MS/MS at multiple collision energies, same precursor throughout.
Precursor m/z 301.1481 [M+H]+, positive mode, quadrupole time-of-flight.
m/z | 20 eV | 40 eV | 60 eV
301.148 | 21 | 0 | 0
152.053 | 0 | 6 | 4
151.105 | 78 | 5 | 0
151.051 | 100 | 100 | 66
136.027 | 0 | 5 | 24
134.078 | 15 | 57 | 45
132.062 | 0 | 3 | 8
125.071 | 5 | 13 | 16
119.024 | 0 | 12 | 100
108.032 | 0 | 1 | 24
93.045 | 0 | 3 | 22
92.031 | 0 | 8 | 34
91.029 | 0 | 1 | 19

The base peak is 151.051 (C7H7N2O2+) when the collision energy is low and 119.024 (C6H3N2O+) when it is high.
Q: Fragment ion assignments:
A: 151.105 C6H13F2N2+, 151.051 C7H7N2O2+, 136.027 C6H4N2O2+, 134.078 C6H10F2N+, 125.071 C6H9N2O+, 119.024 C6H3N2O+, 108.032 C5H4N2O+, 93.045 C5H5N2+
Q: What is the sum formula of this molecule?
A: C13H18F2N4O2
Q: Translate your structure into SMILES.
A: c1cnc(OC)cc1NC(=O)NC1CCN(CC(F)F)C1
